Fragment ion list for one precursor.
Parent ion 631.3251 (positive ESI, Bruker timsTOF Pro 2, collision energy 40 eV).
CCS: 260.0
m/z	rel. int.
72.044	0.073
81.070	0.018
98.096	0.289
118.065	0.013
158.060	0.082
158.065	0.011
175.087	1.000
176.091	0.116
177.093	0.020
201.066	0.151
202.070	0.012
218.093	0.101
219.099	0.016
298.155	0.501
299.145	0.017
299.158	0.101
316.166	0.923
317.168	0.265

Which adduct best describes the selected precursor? [2M+H]+. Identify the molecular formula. C17H21N3O3. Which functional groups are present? alcohol, urea, benzene ring. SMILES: O=C(NCc1cc(-c2ccccc2)no1)NC1CCC(O)CC1.
